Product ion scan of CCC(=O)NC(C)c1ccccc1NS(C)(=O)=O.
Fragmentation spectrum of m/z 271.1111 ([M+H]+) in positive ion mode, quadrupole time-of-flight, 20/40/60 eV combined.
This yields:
91.055 16 C7H7+
104.050 4
117.058 4 C8H7N+
118.066 35 C8H8N+
119.074 100 C8H9N+
198.059 15 C9H12NO2S+
Ion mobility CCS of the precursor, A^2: 157.7
